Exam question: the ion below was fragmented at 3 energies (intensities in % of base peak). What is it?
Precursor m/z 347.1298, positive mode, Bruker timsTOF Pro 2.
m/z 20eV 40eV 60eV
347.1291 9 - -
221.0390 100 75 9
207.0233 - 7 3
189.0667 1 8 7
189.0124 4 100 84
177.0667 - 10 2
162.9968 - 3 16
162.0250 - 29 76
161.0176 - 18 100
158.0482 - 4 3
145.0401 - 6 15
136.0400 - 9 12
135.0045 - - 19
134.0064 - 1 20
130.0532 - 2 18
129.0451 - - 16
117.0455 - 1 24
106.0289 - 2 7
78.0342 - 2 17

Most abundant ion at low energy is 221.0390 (C10H9N2O2S+); at high energy it is 161.0176 (C8H5N2S+).
- How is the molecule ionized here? [M+H]+
- Formula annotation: C15H18N6O2S
- Top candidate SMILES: COC(=O)c1cccn2cc(CSc3nnnn3CC(C)C)nc12
